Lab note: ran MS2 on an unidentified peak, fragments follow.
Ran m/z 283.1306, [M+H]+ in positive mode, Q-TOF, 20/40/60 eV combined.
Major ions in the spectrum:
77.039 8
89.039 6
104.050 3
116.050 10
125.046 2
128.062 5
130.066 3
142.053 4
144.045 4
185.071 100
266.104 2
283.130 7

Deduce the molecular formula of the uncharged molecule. C14H14N6O. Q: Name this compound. 3-methyl-N-(4-methyl-4H-1,2,4-triazol-3-yl)-1-phenyl-1H-pyrazole-4-carboxamide. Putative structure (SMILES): Cc1nn(-c2ccccc2)cc1C(=O)Nc1nncn1C.
